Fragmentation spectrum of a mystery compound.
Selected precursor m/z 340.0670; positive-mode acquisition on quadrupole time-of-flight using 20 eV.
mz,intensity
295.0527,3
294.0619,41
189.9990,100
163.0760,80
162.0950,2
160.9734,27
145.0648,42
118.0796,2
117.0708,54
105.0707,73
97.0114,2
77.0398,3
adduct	[M+H]+
formula	C15H17NO4S2
smiles	Cc1ccc(S(=O)(=O)NCCc2ccc(CC(=O)O)cc2)s1
